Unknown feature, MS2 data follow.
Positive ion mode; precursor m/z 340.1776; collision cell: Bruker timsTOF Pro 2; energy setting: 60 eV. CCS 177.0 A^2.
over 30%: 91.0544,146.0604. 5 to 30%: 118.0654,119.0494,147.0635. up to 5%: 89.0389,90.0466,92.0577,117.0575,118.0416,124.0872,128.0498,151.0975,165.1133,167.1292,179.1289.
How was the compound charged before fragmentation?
[M+H]+
Suggest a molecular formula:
C18H21N5O2
Suggested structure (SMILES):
CC(C)c1nnc2n1CCN(C(=O)CN1Cc3ccccc3C1=O)C2
